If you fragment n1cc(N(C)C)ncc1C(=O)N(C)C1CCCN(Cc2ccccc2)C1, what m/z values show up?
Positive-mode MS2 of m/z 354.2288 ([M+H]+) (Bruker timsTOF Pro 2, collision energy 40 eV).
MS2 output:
data = {
    91.0547: 1000,
    95.0609: 41,
    122.0722: 28,
    150.0668: 71,
    174.1288: 805
}
Collision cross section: 190.4
